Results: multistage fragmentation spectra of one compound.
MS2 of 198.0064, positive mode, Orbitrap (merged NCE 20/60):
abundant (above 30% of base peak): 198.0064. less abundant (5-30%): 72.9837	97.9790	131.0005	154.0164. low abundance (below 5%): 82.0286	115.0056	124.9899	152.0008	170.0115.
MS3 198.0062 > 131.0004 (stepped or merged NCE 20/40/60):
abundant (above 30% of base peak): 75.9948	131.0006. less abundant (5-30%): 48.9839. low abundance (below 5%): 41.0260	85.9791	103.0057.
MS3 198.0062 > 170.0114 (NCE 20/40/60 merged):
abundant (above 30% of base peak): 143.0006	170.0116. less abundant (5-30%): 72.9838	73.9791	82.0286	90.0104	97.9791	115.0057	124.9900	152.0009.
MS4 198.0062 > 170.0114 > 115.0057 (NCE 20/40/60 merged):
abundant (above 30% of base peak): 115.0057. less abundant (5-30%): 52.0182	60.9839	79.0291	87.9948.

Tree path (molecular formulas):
C7H5ClN3O2+ -(CO)-> C6H5ClN3O+ -(C2HNO)-> C4H4ClN2+
1. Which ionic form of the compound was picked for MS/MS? [M+H]+
2. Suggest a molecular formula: C7H4ClN3O2
3. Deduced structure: O=C(O)c1cn2cc(Cl)cnc2n1
